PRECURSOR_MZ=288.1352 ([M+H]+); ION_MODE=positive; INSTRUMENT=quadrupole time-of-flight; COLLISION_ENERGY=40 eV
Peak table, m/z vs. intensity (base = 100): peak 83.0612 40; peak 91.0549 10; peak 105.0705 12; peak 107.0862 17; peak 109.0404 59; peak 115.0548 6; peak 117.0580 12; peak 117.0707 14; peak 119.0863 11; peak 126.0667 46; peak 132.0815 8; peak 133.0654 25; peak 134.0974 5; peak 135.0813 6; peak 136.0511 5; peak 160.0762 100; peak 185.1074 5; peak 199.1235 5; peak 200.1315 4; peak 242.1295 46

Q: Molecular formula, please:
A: C15H17N3O3
Q: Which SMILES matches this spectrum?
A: Cc1cccc(C(NC(=O)c2ccnn2C)C(=O)O)c1C
Q: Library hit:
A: 2-(2,3-dimethylphenyl)-2-[(1-methyl-1H-pyrazol-5-yl)formamido]acetic acid
